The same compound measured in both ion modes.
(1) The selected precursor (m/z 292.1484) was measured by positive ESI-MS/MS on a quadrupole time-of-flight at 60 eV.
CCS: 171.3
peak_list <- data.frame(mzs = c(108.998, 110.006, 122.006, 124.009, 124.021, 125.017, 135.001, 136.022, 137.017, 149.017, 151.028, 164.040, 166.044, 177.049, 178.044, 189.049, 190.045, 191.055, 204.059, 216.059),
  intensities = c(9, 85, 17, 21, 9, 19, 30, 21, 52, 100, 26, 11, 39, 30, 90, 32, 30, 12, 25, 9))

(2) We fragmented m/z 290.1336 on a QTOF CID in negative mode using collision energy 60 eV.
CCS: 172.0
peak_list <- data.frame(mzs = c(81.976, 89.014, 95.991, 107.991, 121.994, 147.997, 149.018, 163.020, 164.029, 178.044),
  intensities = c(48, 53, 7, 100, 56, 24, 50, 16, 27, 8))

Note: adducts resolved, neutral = 291.1411 from 292.1484 as [M+H]+; 291.1409 from 290.1336 as [M-H]-.
Question: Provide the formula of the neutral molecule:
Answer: C15H21N3OS
Question: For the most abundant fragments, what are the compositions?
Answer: from the [M+H]+ precursor, 189.049 C10H9N2S+; 178.044 C8H8N3S+; 166.044 C7H8N3S+; 149.017 C7H5N2S+; 137.017 C6H5N2S+
Question: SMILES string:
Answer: Cc1nc(NCC2(O)CCCC2(C)C)c2ccsc2n1
Question: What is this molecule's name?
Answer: 2,2-dimethyl-1-[({2-methylthieno[2,3-d]pyrimidin-4-yl}amino)methyl]cyclopentan-1-ol
